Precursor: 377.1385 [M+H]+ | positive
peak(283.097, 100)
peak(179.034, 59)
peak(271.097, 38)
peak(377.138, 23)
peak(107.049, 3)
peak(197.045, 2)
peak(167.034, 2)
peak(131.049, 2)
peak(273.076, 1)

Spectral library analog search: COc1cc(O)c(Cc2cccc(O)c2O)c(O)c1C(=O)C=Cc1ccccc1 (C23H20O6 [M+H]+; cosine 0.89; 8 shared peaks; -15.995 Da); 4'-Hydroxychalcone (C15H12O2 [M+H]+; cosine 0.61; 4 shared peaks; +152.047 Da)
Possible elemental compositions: C23H20O5 (+0.4 ppm), C16H20N6O3S (-1.4 ppm), C10H23Cl2FN8O2 (+1.9 ppm), C10H25ClN6O5S (+4.4 ppm); 63 CHNOPSFCl formulas within 5 ppm
Formula: C23H20O5
What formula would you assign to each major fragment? 283.097 C17H15O4+, 271.097 C16H15O4+, 179.034 C9H7O4+
Double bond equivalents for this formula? 14
SMILES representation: COc1cc(O)c(Cc2ccccc2O)c(O)c1C(=O)C=Cc1ccccc1
Instrument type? Orbitrap ID-X
Energy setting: 20% (normalized)
